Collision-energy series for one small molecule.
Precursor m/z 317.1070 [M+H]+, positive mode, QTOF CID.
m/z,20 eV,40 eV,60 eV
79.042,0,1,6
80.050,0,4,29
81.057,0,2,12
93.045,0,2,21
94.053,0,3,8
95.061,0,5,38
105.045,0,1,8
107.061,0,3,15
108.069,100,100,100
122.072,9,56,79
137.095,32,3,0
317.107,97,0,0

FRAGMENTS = 122.072 C6H8N3+; 108.069 C6H8N2+; 107.061 C6H7N2+; 95.061 C5H7N2+; 93.045 C5H5N2+; 80.050 C5H6N+
FORMULA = C15H16N4O2S
SMILES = Cc1cc(C#N)ccc1S(=O)(=O)Nc1cnccc1N(C)C
